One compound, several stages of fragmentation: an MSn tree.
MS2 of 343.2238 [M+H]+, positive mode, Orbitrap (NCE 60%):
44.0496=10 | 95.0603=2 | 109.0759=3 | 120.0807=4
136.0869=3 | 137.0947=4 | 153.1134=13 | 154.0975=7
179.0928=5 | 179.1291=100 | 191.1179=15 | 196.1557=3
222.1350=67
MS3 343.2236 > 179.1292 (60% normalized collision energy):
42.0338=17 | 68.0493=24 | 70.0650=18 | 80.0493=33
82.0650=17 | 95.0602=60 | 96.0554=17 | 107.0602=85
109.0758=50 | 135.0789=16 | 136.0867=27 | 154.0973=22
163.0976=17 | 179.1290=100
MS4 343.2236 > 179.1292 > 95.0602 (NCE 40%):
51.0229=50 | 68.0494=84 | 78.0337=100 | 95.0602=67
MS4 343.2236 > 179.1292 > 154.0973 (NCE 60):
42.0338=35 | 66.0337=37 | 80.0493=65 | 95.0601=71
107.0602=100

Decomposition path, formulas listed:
C18H27N6O+ -(C9H12N2O)-> C9H15N4+ -(C4H8N2)-> C5H7N2+
{"formula": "C18H26N6O", "smiles": "Cc1cc(N(C)C)nc(NCCNC(=O)Nc2ccc(C)c(C)c2)n1"}
